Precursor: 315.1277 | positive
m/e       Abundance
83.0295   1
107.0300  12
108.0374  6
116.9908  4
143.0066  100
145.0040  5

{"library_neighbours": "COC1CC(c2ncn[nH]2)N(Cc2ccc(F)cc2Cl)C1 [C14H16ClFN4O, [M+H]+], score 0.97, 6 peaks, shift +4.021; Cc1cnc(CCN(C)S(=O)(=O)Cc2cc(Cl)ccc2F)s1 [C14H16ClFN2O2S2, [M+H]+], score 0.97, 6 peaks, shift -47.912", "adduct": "[M+H]+", "formula": "C15H20ClFN2O2", "precursor_ion": "C15H21ClFN2O2+", "smiles": "CNC(=O)C1(COC)CCCN1Cc1cccc(Cl)c1F", "instrument": "Bruker timsTOF Pro 2", "collision_energy": "60 eV", "ccs": "169.5"}
